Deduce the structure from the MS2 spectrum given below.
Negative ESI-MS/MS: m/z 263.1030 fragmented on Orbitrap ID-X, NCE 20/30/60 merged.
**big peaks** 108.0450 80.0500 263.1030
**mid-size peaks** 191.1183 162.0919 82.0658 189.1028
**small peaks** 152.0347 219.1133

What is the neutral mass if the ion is [M-H]-? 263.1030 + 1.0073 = 264.1103 Da.
There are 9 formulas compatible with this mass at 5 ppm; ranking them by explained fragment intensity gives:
C13H16N2O4 -2.8 ppm, 100%
C11H18F2N2OS -1.9 ppm, 96%
C7H17N6O3P +1.1 ppm, 85%
C8H17ClN6O2 +0.5 ppm, 79%
C14H17FN2S +2.4 ppm, 24%
Under C13H16N2O4, m/z 219.1133 reads as C12H15N2O2-; under C11H18F2N2OS it has no valid formula.
Top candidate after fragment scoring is C13H16N2O4 at -2.8 ppm with RDBE 7.
Fragment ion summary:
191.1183 C11H15N2O-, loss of C2O3
189.1028 C11H13N2O-, loss of C2H2O3
108.0450 C6H6NO-, loss of C7H9NO3
82.0658 C5H8N-, loss of C8H7NO4
80.0500 C5H6N-, loss of C8H9NO4
These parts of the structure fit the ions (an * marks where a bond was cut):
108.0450 *c1ccn(C)c(=O)c1
82.0658 *C1CCCCN1*
80.0500 *C1CCCCN1*
Final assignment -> 1-(1-methyl-2-oxo-1,2-dihydropyridine-4-carbonyl)piperidine-2-carboxylic acid, C13H16N2O4, Cn1ccc(C(=O)N2CCCCC2C(=O)O)cc1=O
